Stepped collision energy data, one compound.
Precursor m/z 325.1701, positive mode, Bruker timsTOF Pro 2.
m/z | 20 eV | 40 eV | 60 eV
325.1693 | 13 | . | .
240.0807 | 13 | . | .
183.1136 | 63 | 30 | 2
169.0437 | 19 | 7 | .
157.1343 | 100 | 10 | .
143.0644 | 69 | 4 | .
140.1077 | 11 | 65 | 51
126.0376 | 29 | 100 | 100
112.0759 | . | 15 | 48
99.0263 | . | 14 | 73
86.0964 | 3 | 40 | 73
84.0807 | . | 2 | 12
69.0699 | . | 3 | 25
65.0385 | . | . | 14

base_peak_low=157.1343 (C8H17N2O+); base_peak_high=126.0376 (C6H8NS+)
{"adduct": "[M+H]+", "fragments": "240.0807 C10H14N3O2S+, 183.1136 C9H15N2O2+, 169.0437 C7H9N2OS+, 157.1343 C8H17N2O+, 143.0644 C6H11N2S+, 140.1077 C8H14NO+, 126.0376 C6H8NS+, 112.0759 C6H10NO+", "formula": "C15H24N4O2S", "name": "3-[(5-ethyl-1,3-thiazol-2-yl)methyl]-1-[3-oxo-3-(piperidin-1-yl)propyl]urea", "smiles": "CCc1cnc(CNC(=O)NCCC(=O)N2CCCCC2)s1"}
